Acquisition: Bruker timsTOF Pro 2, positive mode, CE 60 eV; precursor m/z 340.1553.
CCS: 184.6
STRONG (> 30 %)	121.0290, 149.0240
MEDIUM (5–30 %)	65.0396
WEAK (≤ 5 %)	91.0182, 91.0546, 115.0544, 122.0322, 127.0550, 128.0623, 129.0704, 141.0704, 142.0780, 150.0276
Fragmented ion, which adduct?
[M+H]+
Candidate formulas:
C20H21NO4 (+2.8 ppm), C18H23F2NOS (+3.5 ppm), C17H25NO4S (-7.1 ppm), C13H18FN7O3 (+7.4 ppm); 47 CHNOPSFCl formulas within 10 ppm
What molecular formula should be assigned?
C20H21NO4
Label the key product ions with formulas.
149.0240 C8H5O3+, 129.0704 C10H9+, 128.0623 C10H8+, 121.0290 C7H5O2+, 65.0396 C5H5+
Which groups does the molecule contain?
amide, alcohol, benzene ring, piperidine
What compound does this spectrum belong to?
{2-[1-(1,3-dioxaindane-5-carbonyl)piperidin-4-yl]phenyl}methanol
Can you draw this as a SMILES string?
c1ccc(C2CCN(C(=O)c3ccc4c(c3)OCO4)CC2)c(CO)c1
